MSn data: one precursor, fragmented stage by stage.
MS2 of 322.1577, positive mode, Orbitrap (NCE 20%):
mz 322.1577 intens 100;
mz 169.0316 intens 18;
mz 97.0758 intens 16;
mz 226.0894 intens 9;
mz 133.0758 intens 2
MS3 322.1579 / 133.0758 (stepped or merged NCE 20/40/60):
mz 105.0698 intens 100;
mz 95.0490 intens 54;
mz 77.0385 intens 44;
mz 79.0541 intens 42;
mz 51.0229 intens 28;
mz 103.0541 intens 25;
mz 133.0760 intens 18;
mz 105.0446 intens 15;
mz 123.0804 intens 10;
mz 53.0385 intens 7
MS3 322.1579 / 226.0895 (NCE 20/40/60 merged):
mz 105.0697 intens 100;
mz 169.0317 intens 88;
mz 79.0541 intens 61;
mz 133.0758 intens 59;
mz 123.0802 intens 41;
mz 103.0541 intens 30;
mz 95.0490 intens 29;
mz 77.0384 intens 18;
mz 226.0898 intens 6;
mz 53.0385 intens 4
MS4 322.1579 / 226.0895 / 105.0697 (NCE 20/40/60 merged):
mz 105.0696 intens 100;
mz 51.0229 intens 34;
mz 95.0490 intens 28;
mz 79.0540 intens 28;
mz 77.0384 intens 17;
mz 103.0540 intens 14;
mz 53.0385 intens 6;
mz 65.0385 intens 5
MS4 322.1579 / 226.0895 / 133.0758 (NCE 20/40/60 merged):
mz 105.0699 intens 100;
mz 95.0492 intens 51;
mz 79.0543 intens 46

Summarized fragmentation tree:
C16H24N3O2S+, minus C8H15NO2S gives C8H9N2+
C16H24N3O2S+, minus C5H8N2 gives C11H16NO2S+, minus C3H7NO2S gives C8H9+
adduct	[M+H]+
formula	C16H23N3O2S
smiles	Cc1cc(C)n(C(C)CNS(=O)(=O)c2ccc(C)c(C)c2)n1
